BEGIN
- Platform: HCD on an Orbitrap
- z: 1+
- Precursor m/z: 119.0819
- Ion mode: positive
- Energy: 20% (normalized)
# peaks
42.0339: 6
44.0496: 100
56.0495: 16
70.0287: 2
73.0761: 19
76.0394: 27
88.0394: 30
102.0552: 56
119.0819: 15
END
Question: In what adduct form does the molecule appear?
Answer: [M+H]+
Question: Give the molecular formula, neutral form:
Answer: C4H10N2O2
Question: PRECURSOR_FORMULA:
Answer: C4H11N2O2+
Question: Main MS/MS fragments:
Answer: 102.0552 C4H8NO2+, 88.0394 C3H6NO2+, 76.0394 C2H6NO2+, 73.0761 C3H9N2+, 56.0495 C3H6N+, 44.0496 C2H6N+, 42.0339 C2H4N+
Question: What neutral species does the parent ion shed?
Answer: H3N (ammonia) to 102.0552; CH5N (methylamine) to 88.0394; CH2O2 (formic acid (or H2O + CO)) to 73.0761; C2H5NO2 (glycine) to 44.0496
Question: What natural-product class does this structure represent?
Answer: Amino acids and Peptides; Small peptides
Question: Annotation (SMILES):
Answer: CNCC(N)C(=O)O
Question: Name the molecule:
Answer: alpha-Amino-beta-methylaminopropionic acid
Question: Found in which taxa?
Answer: Cycas circinalis, Cycas revoluta
